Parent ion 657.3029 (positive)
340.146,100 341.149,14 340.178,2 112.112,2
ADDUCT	[2M+Na]+
FORMULA	C17H23N3OS
GROUPS	tertiary amine, thiophene
SMILES	CC(C1CC1)N(C)Cc1nnc(-c2cc3c(s2)CCCC3)o1
INSTRUMENT	Bruker timsTOF Pro 2
COLLISION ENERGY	20/40/60 eV combined
CCS	265.5
